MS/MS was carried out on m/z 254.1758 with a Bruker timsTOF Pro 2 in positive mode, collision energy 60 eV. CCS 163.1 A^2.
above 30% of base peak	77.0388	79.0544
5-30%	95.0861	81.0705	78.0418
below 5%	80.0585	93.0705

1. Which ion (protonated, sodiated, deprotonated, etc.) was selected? [M+H]+
2. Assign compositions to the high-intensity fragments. 95.0861 C7H11+; 81.0705 C6H9+; 79.0544 C6H7+; 77.0388 C6H5+
3. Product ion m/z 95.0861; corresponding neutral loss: C7H13NO3
4. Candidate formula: C14H23NO3
5. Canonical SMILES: O=C(CC1CCCCC1O)NC1CC2CCC1O2
